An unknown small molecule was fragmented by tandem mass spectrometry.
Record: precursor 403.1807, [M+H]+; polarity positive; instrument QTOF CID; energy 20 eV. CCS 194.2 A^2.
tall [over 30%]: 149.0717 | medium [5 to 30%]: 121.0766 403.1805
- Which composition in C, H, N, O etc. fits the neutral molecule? C20H26N4O3S
- Structure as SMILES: Cc1ccc(C)c(S(=O)(=O)N2CCN(C(=O)c3cnn(C)c3C3CC3)CC2)c1
